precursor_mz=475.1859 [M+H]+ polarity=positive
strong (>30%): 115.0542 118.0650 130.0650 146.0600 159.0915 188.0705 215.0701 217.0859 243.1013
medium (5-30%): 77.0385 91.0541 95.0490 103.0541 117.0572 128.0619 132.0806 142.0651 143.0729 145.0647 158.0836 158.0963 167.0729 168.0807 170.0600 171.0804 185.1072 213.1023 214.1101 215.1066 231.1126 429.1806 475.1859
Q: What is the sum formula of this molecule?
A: C27H26N2O6
Q: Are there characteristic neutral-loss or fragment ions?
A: 159.0915 = tryptophan immonium, 130.0650 = indolylmethyl (quinolinium)
Q: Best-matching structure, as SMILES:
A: C1Cc2c(c3c(OC(C)C(=O)NC(Cc4c[nH]c5ccccc45)C(=O)O)cc(C)cc3oc2=O)C1
Q: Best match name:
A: EiM07-17202
Q: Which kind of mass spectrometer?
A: Orbitrap ID-X, MSn scans merged into one pseudo-MS2
Q: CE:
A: stepped or merged NCE 20/30/40/60
